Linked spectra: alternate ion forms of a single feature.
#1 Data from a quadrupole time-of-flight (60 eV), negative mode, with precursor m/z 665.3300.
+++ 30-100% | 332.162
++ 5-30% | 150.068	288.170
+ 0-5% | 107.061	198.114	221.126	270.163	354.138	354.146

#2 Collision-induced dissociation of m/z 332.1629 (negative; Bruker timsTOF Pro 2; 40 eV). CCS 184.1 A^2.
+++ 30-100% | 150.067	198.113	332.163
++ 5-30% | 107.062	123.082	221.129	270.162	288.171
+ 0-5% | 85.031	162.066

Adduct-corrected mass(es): 333.1686 from 665.3300 as [2M-H]-; 333.1702 from 332.1629 as [M-H]-.
FORMULA: C17H23N3O4
FRAGMENTS: from the [2M-H]- precursor, 332.162 C17H22N3O4-, 288.170 C16H22N3O2-, 150.068 C7H8N3O-
SMILES: O=C(O)C1CCC(C2CCN(C(=O)c3cc(C4CC4)[nH]n3)CC2)O1
